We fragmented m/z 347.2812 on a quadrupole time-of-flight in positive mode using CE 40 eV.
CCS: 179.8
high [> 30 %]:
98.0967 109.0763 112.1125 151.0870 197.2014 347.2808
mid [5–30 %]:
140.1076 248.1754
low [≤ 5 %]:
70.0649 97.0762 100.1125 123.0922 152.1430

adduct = [M+H]+
formula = C20H34N4O
smiles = c1(C)[nH]nc(C)c1CCC(=O)N1CCCC(CN2CCC(C)CC2)C1
